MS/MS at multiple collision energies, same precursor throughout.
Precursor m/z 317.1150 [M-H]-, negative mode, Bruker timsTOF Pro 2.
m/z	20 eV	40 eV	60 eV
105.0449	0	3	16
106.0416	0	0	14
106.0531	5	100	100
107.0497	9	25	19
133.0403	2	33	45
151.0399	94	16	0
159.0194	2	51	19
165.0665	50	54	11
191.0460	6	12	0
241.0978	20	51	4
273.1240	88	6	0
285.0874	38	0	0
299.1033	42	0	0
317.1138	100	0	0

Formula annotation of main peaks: 299.1033 C16H15N2O4-; 285.0874 C15H13N2O4-; 273.1240 C15H17N2O3-; 241.0978 C14H13N2O2-; 191.0460 C9H7N2O3-; 165.0665 C8H9N2O2-; 159.0194 C8H3N2O2-; 151.0399 C8H7O3-. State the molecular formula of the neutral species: C16H18N2O5. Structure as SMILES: COC(=O)Nc1ccc(NC(=O)C2CC=CCC2C(=O)O)cc1. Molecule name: 6-({4-[(methoxycarbonyl)amino]phenyl}carbamoyl)cyclohex-3-ene-1-carboxylic acid.
